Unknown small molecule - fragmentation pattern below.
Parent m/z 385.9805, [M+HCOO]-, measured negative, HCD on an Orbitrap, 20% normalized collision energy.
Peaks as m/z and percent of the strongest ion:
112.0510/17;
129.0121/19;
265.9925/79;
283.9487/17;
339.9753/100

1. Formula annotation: C12H12BrN3O2S
2. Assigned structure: CCc1nnc(SCC(=O)Nc2cccc(Br)c2)o1
